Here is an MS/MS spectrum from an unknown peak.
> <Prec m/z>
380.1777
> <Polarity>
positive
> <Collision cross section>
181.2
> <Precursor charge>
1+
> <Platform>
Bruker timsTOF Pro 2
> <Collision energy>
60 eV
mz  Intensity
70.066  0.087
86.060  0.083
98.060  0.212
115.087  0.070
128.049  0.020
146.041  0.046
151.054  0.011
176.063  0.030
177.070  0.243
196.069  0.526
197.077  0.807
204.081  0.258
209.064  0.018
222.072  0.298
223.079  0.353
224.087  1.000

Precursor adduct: [M+H]+. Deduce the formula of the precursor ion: C22H23FN3O2+. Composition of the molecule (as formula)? C22H22FN3O2. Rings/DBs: 13. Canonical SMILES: c1(-c2[nH]c3ccccc3c2CCC(=O)N2CCC(C(N)=O)C2)ccc(F)cc1. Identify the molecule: 1-{3-[2-(4-fluorophenyl)-1H-indol-3-yl]propanoyl}pyrrolidine-3-carboxamide.
